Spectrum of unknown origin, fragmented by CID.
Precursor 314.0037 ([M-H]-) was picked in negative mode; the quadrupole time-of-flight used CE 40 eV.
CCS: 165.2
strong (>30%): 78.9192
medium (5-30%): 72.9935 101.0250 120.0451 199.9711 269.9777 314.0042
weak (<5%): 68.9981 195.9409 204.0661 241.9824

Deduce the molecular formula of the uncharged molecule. C12H14BrNO4
Any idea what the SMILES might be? O=C(Nc1ccc(Br)c(CO)c1)C1COCCO1
